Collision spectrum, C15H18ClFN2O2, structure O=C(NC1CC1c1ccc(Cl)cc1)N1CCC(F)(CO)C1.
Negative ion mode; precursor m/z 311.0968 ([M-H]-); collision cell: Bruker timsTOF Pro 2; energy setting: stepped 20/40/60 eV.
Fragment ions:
strong (>30%): 192.0208 [C10H7ClNO-] 291.0912 [C15H16ClN2O2-]
medium (5-30%): 80.0496 [C5H6N-] 164.0267 [C9H7ClN-] 261.0827 311.0950 [C15H17ClFN2O2-] 261.0745
weak (<5%): 261.0946 108.0302 118.0693 [C5H9FNO-] 130.0659 [C9H8N-]
